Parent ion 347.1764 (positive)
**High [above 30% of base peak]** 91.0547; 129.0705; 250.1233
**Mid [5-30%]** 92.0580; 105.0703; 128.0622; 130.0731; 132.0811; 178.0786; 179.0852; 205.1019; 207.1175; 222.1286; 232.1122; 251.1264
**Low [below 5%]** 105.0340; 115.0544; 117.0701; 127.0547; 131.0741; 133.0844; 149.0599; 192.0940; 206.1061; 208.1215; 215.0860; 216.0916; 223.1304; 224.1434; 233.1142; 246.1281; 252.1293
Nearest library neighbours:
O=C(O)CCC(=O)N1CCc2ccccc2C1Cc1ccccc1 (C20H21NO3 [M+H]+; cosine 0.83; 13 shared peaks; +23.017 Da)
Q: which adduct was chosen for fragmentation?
[M+H]+
Molecular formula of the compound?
C22H22N2O2
What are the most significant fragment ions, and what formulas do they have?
250.1233 C17H16NO+; 129.0705 C10H9+; 91.0547 C7H7+
Identify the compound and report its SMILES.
C#CCNC(=O)CC(=O)N1CCc2ccccc2C1Cc1ccccc1
Title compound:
3-(1-benzyl-1,2,3,4-tetrahydroisoquinolin-2-yl)-3-oxo-N-(prop-2-yn-1-yl)propanamide
Instrument:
Bruker timsTOF Pro 2
CE:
40 eV
CCS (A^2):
179.7
